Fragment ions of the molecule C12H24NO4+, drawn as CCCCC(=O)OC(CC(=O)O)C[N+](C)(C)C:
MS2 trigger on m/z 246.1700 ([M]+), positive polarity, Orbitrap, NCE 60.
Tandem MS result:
#1 57.0336	77 "C3H5O+"
#2 57.0700	75 "C4H9+"
#3 60.0809	63 "C3H10N+"
#4 85.0286	999 "C4H5O2+"
